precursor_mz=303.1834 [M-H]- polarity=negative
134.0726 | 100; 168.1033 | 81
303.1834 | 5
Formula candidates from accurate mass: C13H25FN4O3 (-1.3 ppm), C16H24N4O2 (+2.5 ppm), C14H29N2O3P (-3.0 ppm), C13H28N4O2S (-8.6 ppm), C11H22F2N8 (-9.4 ppm); 12 CHNOPSFCl formulas within 10 ppm
Formula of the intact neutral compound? C16H24N4O2
What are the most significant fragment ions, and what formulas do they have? 168.1033 C9H14NO2-; 134.0726 C7H8N3-
Please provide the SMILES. O=C(NCC1(O)CCCCCC1)Nc1cnc(C2CC2)nc1
MS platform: Bruker timsTOF Pro 2
Collision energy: 20 eV
CCS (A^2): 182.4
